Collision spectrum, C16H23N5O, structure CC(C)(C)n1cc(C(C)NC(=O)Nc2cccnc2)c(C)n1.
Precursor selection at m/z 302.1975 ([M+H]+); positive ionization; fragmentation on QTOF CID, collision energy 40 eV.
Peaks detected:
{"peaks": [[138.067, 9], [126.103, 2], [121.040, 100], [109.076, 78], [95.061, 23], [83.061, 2], [78.035, 2]]}
Ion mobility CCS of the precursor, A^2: 177.7
